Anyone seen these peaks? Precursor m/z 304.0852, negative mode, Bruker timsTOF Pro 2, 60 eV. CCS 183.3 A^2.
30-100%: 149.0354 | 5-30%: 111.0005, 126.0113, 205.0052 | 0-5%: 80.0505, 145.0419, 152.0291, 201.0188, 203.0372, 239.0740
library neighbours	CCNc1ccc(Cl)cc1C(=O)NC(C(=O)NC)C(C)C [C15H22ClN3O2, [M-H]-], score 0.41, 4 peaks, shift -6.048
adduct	[M-H]-
neutral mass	305.0931
formula	C15H16ClN3O2
rdbe	9
smiles	CCNc1ccc(Cl)cc1C(=O)Nc1c[nH]c(=O)c(C)c1
